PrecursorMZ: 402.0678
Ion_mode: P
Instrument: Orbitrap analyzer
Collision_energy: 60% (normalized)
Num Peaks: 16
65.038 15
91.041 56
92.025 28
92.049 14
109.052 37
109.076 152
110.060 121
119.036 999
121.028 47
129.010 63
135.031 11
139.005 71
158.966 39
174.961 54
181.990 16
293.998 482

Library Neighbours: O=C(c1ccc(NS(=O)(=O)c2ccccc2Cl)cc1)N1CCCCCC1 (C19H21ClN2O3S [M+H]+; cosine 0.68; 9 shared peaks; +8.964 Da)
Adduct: [M+H]+
Candidate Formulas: C11H16N9O2PS2 (-0.2 ppm), C19H16ClN3O3S (+1.1 ppm), C14H16N3O9P (-4.7 ppm); 107 CHNOPSFCl formulas within 5 ppm
Formula: C19H16ClN3O3S
Smiles: O=C(NCc1ccccn1)c1ccc(NS(=O)(=O)c2cccc(Cl)c2)cc1
